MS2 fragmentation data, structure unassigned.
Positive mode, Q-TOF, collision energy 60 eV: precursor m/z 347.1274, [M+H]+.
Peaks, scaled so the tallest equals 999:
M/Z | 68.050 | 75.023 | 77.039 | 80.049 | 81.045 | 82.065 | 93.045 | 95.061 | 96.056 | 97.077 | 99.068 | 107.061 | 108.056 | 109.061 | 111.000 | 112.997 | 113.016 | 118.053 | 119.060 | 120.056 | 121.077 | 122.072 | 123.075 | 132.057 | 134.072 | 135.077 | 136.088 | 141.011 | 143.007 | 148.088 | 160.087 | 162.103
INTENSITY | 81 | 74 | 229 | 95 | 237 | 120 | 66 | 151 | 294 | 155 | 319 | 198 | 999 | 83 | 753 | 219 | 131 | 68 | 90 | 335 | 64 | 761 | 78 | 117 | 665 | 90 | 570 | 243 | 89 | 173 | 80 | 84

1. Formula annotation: C17H19ClN4O2
2. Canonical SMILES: C1CN(C(=O)COc2cccc(Cl)c2)CCN(c2cccnn2)C1
